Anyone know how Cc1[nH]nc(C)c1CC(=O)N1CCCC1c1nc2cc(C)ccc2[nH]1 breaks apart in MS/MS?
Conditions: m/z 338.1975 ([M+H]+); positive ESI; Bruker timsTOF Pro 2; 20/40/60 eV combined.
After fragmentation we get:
185.1079|100 C12H13N2+, 338.1983|88 C19H24N5O+, 133.0764|38 C8H9N2+, 170.0842|34 C11H10N2+, 109.0763|19 C6H9N2+, 202.1344|10 C12H16N3+, 183.0917|5 C12H11N2+, 70.0656|5 C4H8N+
Collision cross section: 183.9
